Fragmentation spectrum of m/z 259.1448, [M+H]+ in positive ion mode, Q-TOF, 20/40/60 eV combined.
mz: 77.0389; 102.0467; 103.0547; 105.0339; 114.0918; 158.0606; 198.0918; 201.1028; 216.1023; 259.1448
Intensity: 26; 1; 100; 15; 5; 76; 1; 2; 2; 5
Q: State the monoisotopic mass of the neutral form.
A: 258.1368
Q: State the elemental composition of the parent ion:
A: C15H19N2O2+
Q: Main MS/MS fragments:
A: 158.0606 C10H8NO+, 114.0918 C6H12NO+, 77.0389 C6H5+
Q: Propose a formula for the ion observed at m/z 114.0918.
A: C6H12NO+
Q: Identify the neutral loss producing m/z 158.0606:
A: C5H11NO
Q: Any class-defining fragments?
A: 77.0389 = phenyl
Q: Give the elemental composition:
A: C15H18N2O2
Q: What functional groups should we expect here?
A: alcohol; tertiary amine; benzene ring
Q: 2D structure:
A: OCCN(Cc1ncc(-c2ccccc2)o1)C1CC1
